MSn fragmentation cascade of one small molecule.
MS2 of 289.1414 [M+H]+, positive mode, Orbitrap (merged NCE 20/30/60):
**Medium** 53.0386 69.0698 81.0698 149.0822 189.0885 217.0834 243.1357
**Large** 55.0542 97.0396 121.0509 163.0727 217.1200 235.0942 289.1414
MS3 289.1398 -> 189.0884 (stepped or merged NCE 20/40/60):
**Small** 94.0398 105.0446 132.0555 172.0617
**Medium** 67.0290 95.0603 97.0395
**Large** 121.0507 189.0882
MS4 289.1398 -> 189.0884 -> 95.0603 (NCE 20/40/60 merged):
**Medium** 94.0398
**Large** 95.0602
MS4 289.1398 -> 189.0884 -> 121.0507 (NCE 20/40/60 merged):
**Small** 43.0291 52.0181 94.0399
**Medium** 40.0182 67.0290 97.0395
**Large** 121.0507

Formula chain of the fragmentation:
C13H17N6O2+ -(C5H8O2)-> C8H9N6+ -(C3H4N2)-> C5H5N4+
1. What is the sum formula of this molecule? C13H16N6O2
2. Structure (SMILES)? CC(OCC1CC1)C(=O)Nc1ncnn1-c1ncccn1
